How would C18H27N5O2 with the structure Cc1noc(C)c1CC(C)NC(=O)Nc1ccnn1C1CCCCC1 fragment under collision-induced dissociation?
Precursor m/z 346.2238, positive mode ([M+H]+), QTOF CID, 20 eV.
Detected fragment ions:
264.146: 100% C12H18N5O2+
346.224: 44% C18H28N5O2+
84.055: 34% C3H6N3+
138.092: 25% C8H12NO+
155.118: 7% C8H15N2O+
192.113: 5% C10H14N3O+
166.134: 4% C9H16N3+
127.061: 4% C4H7N4O+
181.097: 4% C9H13N2O2+
110.035: 3% C4H4N3O+
Ion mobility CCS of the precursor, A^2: 180.2
